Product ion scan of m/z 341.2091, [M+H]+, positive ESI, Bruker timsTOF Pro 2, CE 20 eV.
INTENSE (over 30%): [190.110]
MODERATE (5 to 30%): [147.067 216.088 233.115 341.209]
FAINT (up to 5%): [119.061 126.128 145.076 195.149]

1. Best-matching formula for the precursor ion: C18H25N6O+
2. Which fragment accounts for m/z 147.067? C7H7N4+
3. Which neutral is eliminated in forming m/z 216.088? C8H15N
4. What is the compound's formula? C18H24N6O
5. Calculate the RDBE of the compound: 10
6. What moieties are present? urea, benzene ring
7. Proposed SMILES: CC(NC(=O)NCCC1=CCCCC1)c1nnnn1-c1ccccc1
